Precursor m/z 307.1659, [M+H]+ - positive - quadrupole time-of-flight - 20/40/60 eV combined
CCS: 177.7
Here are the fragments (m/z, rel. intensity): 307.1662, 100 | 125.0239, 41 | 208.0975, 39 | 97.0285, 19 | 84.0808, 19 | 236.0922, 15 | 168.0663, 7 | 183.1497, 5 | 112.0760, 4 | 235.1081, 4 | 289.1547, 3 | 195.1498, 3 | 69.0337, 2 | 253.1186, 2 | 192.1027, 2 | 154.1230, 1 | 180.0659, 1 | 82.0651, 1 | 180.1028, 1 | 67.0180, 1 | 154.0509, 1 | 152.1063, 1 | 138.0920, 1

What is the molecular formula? C16H22N2O4
Propose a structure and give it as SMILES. O=C(NCC1CC1)C1CCCN(Cc2cc(=O)c(O)co2)C1
